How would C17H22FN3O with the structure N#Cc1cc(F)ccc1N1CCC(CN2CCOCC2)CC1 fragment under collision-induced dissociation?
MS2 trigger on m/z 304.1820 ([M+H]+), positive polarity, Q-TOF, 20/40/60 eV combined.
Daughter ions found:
69.070:3% <C5H9+>, 147.036:12% <C8H4FN2+>, 149.052:12% <C8H6FN2+>, 163.067:8% <C9H8FN2+>, 175.068:3% <C10H8FN2+>, 185.064:6% <C12H8FN+>, 187.067:4% <C11H8FN2+>, 188.078:3%, 189.083:3% <C11H10FN2+>, 200.087:7% <C13H11FN+>, 217.114:100% <C13H14FN2+>, 304.183:25% <C17H23FN3O+>
Collision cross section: 166.6
